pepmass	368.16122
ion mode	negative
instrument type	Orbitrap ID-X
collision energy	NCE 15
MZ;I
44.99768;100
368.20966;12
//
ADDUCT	[M+HCOO]-
CANDIDATE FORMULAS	C19H21N3O2 (-1.1 ppm), C10H23FN7O2P (-1.5 ppm), C12H18FN9O (+3.7 ppm); 14 CHNOPSFCl formulas within 5 ppm
FORMULA	C19H21N3O2
SMILES	Cc1ccc(NC2CCCN(c3ccccc3)C2=O)cc1C(N)=O
